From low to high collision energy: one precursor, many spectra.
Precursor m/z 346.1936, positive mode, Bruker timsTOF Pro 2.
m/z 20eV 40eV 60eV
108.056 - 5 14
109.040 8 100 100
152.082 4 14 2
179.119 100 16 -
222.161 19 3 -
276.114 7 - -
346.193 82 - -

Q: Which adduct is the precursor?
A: [M+H]+
Q: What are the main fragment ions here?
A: 222.161 C12H20N3O+, 109.040 C5H5N2O+, 108.056 C5H6N3+
Q: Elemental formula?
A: C19H24FN3O2
Q: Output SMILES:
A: CCC(CC)n1nc(C(=O)N2CCOc3ccc(F)cc3C2)cc1C
